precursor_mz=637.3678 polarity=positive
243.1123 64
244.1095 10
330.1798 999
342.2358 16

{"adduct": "[2M+H]+", "neutral_mass": "318.1804", "formula": "C15H22N6O2", "groups": "amide, tertiary amine, piperidine", "smiles": "Cc1cc(NC(=O)C(C)N2CCC(Cn3ccnn3)CC2)no1", "instrument": "Bruker timsTOF Pro 2", "collision_energy": "40 eV", "ccs": "250.4"}
